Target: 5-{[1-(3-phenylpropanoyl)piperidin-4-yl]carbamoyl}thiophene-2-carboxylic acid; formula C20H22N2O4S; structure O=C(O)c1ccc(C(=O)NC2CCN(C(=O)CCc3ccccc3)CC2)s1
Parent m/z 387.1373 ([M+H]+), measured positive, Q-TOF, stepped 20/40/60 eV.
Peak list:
84.081	21
91.055	8
105.071	34
154.981	17
255.080	100
387.137	87
Ion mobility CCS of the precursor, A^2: 194.3
